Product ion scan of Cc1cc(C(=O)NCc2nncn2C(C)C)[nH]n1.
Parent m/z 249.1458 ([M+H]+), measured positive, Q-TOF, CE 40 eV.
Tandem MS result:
strong (>30%): 109.0404 [C5H5N2O+]
medium (5-30%): 108.0565 [C5H6N3+] 82.0409 [C3H4N3+]
weak (<5%): 99.0673 [C3H7N4+]
Collision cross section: 158.6
